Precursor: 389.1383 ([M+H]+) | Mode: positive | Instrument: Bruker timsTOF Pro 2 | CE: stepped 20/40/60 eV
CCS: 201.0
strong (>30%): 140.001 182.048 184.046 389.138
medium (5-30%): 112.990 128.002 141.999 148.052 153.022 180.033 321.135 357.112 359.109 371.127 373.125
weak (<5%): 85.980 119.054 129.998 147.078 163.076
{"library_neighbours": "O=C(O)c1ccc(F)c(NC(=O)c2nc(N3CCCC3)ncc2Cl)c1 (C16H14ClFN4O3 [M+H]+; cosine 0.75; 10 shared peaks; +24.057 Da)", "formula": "C19H21ClN4O3", "fragments": "371.127 C19H20ClN4O2+, 357.112 C18H18ClN4O2+, 182.048 C8H9ClN3+, 180.033 C8H7ClN3+, 140.001 C5H3ClN3+", "neutral_losses": "H2O (water) to 371.127, CH4O (methanol) to 357.112", "groups": "ester; amide; methoxy; benzene ring; pyrrolidine; pyrimidine; aryl chloride", "smiles": "COC(=O)c1cc(NC(=O)c2nc(N3CCCC3)ncc2Cl)cc(C)c1C"}
